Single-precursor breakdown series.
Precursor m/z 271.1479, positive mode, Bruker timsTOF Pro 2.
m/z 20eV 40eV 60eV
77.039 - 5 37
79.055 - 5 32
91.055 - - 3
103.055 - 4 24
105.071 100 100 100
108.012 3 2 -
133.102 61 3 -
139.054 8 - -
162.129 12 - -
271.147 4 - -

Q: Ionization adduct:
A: [M+H]+
Q: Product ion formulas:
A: 162.129 C11H16N+; 133.102 C10H13+; 105.071 C8H9+; 103.055 C8H7+; 79.055 C6H7+; 77.039 C6H5+
Q: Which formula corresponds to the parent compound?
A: C13H22N2O2S
Q: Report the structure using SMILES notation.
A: Cc1ccc(CC(C)N(C)S(=O)(=O)N(C)C)cc1
